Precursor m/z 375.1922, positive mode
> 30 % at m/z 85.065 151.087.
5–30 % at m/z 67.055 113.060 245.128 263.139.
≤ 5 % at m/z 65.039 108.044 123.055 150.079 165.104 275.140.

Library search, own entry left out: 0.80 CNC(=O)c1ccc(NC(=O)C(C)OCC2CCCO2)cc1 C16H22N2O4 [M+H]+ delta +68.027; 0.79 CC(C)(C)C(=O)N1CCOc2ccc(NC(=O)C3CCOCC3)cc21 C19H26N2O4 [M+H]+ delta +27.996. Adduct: [M+H]+. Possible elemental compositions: C13H23F5N6O (-1.1 ppm), C21H22N6O (-1.6 ppm), C20H26N2O5 (+2.0 ppm), C23H31ClS (+3.8 ppm); 74 CHNOPSFCl formulas within 10 ppm. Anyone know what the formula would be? C20H26N2O5. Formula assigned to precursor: C20H27N2O5+. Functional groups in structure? amide; benzene ring. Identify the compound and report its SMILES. O=C(Nc1cccc2c1OCCN2C(=O)C1CCOCC1)C1CCOCC1. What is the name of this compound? N-[4-(oxane-4-carbonyl)-3,4-dihydro-2H-1,4-benzoxazin-8-yl]oxane-4-carboxamide. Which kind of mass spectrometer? Bruker timsTOF Pro 2. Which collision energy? 40 eV. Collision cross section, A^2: 198.5.
